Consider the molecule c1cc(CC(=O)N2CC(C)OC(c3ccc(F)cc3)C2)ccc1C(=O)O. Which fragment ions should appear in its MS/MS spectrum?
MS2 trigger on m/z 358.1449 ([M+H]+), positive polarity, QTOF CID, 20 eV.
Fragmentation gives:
123.0609 3
135.0445 15
136.0532 2
178.1031 47
196.1137 100
221.0815 9
340.1350 8
358.1454 80
